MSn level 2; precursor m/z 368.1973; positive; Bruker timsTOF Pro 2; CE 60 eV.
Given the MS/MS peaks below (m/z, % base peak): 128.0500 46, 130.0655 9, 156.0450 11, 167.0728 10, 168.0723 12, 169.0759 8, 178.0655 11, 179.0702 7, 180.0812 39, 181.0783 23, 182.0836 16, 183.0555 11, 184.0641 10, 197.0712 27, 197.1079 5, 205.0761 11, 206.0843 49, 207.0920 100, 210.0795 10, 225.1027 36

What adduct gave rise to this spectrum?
[M+H]+
What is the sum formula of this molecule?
C21H25N3O3
Which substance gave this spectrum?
4-[2-(pyrrolidin-1-yl)quinoline-3-amido]cyclohexane-1-carboxylic acid
Please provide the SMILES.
O=C(NC1CCC(C(=O)O)CC1)c1cc2ccccc2nc1N1CCCC1
